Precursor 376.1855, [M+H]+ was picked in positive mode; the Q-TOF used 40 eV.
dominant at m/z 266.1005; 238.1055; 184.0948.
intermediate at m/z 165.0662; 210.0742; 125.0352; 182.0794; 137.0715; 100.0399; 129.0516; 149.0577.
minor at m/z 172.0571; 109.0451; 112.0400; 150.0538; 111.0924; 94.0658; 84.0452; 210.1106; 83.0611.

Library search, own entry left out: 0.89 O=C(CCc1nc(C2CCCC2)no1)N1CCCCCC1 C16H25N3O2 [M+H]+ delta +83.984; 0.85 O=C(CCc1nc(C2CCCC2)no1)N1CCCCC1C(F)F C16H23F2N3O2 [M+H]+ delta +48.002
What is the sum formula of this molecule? C17H24F3N3O3
Composition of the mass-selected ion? C17H25F3N3O3+
Notes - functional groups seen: amide, alcohol, piperidine, trifluoromethyl
Give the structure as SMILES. O=C(CCc1nc(C2CCCC2)no1)N1CCC(C(O)C(F)(F)F)CC1
